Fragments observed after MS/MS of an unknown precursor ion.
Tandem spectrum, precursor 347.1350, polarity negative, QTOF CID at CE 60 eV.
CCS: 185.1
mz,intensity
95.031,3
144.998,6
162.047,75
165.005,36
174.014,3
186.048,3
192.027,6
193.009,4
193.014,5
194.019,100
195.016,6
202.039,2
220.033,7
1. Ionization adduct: [M-H]-
2. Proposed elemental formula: C17H21FN4OS
3. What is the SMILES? CC1CCN(C(=O)C(C)Sc2nc(-c3ccccc3F)n[nH]2)CC1
